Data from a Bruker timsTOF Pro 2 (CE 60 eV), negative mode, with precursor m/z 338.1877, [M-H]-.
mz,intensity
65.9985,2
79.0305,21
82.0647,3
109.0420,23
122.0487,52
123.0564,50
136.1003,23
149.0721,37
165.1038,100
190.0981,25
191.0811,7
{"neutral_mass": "339.1947", "precursor_ion": "C20H24N3O2-", "fragments": "190.0981 C10H12N3O-; 165.1038 C9H13N2O-; 149.0721 C8H9N2O-; 136.1003 C8H12N2-; 109.0420 C5H5N2O-", "formula": "C20H25N3O2", "rdbe": "10", "groups": "amide, benzene ring, pyrimidine", "smiles": "Cc1ccccc1C1CC1NC(=O)c1c(C)nc(C(C)(C)C)[nH]c1=O"}
